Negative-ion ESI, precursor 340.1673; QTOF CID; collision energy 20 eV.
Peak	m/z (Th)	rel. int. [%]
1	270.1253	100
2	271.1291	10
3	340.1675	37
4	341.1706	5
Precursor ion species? [M-H]-. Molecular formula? C19H23N3O3. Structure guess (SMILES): CCCC(=O)N1CCCC1C(=O)Nc1cccc(-c2ncco2)c1C.
